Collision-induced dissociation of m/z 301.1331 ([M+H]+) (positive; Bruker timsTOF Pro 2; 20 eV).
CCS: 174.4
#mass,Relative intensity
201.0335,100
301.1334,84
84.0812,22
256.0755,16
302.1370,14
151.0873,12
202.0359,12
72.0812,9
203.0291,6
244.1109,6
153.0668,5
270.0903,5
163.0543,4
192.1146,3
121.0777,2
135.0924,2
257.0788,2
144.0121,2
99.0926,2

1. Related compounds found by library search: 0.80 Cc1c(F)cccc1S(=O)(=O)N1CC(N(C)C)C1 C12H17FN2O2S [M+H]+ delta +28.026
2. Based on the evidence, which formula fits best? C12H20N4O3S
3. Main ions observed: 256.0755 C10H14N3O3S+; 244.1109 C10H18N3O2S+; 201.0335 C7H9N2O3S+; 84.0812 C5H10N+; 72.0812 C4H10N+
4. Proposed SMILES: CN(C)C1CN(S(=O)(=O)c2cc(C(=O)NC)n(C)c2)C1
